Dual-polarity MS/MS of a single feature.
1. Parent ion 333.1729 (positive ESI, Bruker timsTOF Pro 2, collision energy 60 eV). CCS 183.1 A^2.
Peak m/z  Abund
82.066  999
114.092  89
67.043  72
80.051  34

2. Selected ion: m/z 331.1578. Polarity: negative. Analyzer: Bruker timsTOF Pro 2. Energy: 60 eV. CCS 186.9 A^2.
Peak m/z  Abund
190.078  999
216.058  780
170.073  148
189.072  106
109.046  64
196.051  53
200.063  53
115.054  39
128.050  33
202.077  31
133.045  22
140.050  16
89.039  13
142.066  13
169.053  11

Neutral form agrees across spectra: 332.1656 from 333.1729 as [M+H]+; 332.1651 from 331.1578 as [M-H]-.
Q: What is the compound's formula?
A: C17H21FN4O2
Q: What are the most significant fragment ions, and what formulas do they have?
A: from the [M-H]- precursor, 216.058 C11H7FN3O-, 196.051 C11H6N3O-, 190.078 C10H9FN3-, 170.073 C10H8N3-, 109.046 C7H6F-
Q: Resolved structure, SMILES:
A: c1cc(C)cc(-c2cc(NC(=O)C3CC(OC)CN3C)[nH]n2)c1F
